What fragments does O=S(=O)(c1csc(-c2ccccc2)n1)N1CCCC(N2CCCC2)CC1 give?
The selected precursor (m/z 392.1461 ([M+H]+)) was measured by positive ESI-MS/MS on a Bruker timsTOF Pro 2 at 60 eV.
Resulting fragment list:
Major (over 30%): 121.0111 160.0220. Moderate (5 to 30%): 116.0502 133.0112 176.0171 223.9840. Minor (up to 5%): 77.0395 96.0817.
